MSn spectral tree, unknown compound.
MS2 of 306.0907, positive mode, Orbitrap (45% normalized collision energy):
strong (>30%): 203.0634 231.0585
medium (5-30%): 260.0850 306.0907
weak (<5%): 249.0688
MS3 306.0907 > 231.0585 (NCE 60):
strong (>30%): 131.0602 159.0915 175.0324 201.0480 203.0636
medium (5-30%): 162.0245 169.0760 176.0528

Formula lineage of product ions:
C14H16N3O3S+ -(C2H5NO2)-> C12H11N2OS+
Determine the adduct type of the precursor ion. [M+H]+. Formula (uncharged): C14H15N3O3S. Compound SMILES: Nc1c(C(=O)NCC(=O)O)sc2nc3c(cc12)CCCC3.
